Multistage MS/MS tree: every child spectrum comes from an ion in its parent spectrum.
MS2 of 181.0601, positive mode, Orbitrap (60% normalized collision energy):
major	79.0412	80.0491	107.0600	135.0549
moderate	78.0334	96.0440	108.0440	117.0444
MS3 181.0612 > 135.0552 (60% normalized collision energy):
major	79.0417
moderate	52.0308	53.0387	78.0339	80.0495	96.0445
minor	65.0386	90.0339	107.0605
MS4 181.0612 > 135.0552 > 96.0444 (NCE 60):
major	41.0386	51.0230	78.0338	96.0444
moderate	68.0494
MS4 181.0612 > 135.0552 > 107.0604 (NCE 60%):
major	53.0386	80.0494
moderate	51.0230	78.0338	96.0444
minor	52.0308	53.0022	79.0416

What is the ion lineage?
C8H9N2O3+ -(CH2O2)-> C7H7N2O+ -(C2HN)-> C5H6NO+
C8H9N2O3+ -(CH2O2)-> C7H7N2O+ -(CO)-> C6H7N2+
1. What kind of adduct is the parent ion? [M+H]+
2. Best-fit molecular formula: C8H8N2O3
3. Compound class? Organic acids and derivatives > Carboxylic acids and derivatives > Amino acids, peptides, and analogues
4. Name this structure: Nicotinuric acid
5. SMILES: O=C(O)CNC(=O)c1cccnc1
